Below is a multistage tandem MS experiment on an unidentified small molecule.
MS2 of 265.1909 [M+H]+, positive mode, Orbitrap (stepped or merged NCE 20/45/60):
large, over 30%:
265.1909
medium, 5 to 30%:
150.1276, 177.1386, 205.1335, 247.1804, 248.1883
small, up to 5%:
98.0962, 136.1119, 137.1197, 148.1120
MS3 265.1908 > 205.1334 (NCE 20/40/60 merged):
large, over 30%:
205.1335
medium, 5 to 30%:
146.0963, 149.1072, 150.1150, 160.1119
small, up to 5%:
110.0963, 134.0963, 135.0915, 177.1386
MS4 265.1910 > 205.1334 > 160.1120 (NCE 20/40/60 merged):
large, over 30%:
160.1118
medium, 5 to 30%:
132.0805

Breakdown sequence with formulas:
C15H25N2O2+ -(C3H8O)-> C12H17N2O+ -(CH3NO)-> C11H14N+
FORMULA	C15H24N2O2
CLASS	Matrine alkaloids
NP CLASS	Alkaloids; Lysine alkaloids
SMILES	C1CC2C3CCCC(=O)N3CC3CCC[N+]([O-])(C1)C32
NAME	Oxysophoridine
MAIN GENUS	Sophora
